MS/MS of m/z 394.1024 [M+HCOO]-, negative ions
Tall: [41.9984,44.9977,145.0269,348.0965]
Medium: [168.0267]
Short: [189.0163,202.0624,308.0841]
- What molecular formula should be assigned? C17H14F3N3O2
- What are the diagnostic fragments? 41.9984 = cyanate
- Assigned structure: Cn1nccc1-c1ccc(CNC(=O)c2ccccc2C(F)(F)F)o1
- Instrument: Orbitrap ID-X, MSn scans merged into one pseudo-MS2
- Which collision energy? merged NCE 15/20/40/60
